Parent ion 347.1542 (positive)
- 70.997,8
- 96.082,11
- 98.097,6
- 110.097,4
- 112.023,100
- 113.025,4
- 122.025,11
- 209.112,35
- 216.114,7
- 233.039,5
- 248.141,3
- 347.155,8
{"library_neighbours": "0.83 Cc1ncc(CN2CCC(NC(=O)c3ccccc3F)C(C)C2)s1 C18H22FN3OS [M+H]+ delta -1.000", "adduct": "[M+H]+", "candidate_formulas": "C11H28Cl2N6S (-1.1 ppm), C17H22N4O2S (+1.7 ppm), C12H28FN2O4PS (-6.4 ppm); 70 CHNOPSFCl formulas within 10 ppm", "formula": "C17H22N4O2S", "precursor_ion": "C17H23N4O2S+", "fragments": "216.114 C12H14N3O+; 209.112 C11H17N2S+; 122.025 C6H4NO2+; 112.023 C5H6NS+; 110.097 C7H12N+; 98.097 C6H12N+; 96.082 C6H10N+", "smiles": "Cc1nc(CN2CCC(CNC(=O)c3cccnc3O)CC2)cs1", "name": "2-hydroxy-N-({1-[(2-methyl-1,3-thiazol-4-yl)methyl]piperidin-4-yl}methyl)pyridine-3-carboxamide", "instrument": "Bruker timsTOF Pro 2", "collision_energy": "40 eV", "ccs": "183.8"}
